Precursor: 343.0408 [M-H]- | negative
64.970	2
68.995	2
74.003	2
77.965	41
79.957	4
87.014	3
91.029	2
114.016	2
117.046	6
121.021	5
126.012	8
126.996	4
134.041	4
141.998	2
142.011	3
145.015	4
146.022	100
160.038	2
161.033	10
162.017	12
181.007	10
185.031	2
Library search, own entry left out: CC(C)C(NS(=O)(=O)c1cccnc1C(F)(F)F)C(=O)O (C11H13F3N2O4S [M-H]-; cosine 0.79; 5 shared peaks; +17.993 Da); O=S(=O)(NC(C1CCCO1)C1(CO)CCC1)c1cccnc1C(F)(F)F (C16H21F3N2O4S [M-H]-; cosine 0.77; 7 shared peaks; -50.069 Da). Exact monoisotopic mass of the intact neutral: 344.0476. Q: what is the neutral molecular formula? C11H15F3N2O3S2. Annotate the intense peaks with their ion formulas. 181.007 C7H5N2O2S-, 146.022 C6H3F3N-, 79.957 O3S-, 77.965 NO2S-. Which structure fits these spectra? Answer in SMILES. CSC(CO)C(C)NS(=O)(=O)c1cccnc1C(F)(F)F. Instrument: Bruker timsTOF Pro 2. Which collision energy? 60 eV. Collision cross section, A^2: 164.7.
